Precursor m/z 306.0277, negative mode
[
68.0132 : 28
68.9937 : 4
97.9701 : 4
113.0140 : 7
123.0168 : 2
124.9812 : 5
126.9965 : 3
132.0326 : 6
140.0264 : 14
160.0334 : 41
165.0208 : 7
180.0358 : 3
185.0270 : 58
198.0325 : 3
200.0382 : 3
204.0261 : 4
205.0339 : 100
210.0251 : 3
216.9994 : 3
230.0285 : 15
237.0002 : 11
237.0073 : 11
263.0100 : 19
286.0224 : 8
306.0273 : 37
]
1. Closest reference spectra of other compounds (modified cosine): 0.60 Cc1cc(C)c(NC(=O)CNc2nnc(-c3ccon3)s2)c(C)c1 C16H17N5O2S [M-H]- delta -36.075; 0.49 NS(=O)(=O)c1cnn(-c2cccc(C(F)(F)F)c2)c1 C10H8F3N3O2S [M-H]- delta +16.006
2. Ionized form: [M-H]-
3. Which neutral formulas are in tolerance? C9H8F3N5O2S (-0.3 ppm), C7H10F4N3O4P (+1.5 ppm), C11H12ClF2N3OS (-2.6 ppm), C14H13NO3S2 (+4.2 ppm), C14H6ClN7 (-7.6 ppm); 66 CHNOPSFCl formulas within 10 ppm
4. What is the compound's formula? C9H8F3N5O2S
5. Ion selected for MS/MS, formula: C9H7F3N5O2S-
6. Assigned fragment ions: 286.0224 C9H6F2N5O2S-, 237.0073 C6H4F3N4OS-, 124.9812 C4HN2OS-, 68.9937 CF3-, 68.0132 C3H2NO-
7. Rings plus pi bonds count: 7
8. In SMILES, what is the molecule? O=C(CNc1nnc(-c2ccon2)s1)NCC(F)(F)F
9. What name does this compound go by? 2-{[5-(1,2-oxazol-3-yl)-1,3,4-thiadiazol-2-yl]amino}-N-(2,2,2-trifluoroethyl)acetamide
10. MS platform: Bruker timsTOF Pro 2
11. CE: 20/40/60 eV combined
12. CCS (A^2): 181.2
